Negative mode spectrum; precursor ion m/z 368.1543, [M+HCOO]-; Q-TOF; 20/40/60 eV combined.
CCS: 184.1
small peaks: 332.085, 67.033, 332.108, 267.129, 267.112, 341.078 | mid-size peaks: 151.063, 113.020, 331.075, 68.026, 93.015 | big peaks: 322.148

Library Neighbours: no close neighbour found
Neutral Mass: 323.1558
Formula: C15H19F2N5O
Smiles: CC(c1ccc(F)c(F)c1)N(C)C(=O)NCCCn1cncn1
Name: 1-[1-(3,4-difluorophenyl)ethyl]-1-methyl-3-[3-(1H-1,2,4-triazol-1-yl)propyl]urea
